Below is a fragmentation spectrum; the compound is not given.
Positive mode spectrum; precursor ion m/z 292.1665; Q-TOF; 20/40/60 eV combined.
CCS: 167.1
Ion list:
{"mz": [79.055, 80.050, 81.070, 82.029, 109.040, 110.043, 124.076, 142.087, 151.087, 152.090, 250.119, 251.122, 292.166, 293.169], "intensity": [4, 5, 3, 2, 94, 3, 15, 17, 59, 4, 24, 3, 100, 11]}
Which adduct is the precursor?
[M+H]+
What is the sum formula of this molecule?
C15H21N3O3
Q: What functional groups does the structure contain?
carboxylic acid, amide, pyrrolidine, pyrazole
Connectivity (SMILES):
Cc1nn(C(C)C)cc1C(=O)N1C2CCC1C(C(=O)O)C2
